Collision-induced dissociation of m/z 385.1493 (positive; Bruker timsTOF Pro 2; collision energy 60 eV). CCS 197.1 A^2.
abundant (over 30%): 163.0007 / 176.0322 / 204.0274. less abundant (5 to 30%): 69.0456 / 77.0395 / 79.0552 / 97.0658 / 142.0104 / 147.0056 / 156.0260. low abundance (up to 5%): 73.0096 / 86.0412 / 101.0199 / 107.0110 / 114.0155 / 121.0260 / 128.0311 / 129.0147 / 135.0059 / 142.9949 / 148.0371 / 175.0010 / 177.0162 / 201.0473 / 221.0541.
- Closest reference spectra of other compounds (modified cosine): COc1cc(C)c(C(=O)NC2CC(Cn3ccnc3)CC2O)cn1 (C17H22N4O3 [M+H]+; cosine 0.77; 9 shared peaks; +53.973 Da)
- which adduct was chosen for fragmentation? [M+H]+
- Formula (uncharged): C17H19F3N4O3
- Propose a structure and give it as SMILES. COc1ncc(C(=O)NC2CC(Cn3ccnc3)CC2O)cc1C(F)(F)F
